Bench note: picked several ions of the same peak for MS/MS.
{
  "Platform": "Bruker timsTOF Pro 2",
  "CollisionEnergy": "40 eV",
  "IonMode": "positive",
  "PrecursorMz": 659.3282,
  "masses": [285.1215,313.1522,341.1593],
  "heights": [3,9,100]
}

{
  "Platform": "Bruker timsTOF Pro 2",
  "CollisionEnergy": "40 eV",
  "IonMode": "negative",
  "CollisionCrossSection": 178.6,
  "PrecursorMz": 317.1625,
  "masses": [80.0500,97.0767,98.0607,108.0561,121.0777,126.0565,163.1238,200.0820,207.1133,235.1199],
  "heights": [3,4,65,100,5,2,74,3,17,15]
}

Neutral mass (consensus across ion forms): 318.1695 from 659.3282 as [2M+Na]+; 318.1698 from 317.1625 as [M-H]-
Question: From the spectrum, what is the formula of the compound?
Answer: C16H22N4O3
Question: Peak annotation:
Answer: from the [2M+Na]+ precursor, 341.1593 C16H22N4NaO3+
Question: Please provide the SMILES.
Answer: O=C(CC1CC1)NC1CC(C(=O)O)CC1n1cc(C2CC2)nn1
Question: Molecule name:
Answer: (3S,4R)-3-(4-cyclopropyl-1H-1,2,3-triazol-1-yl)-4-(2-cyclopropylacetamido)cyclopentane-1-carboxylic acid
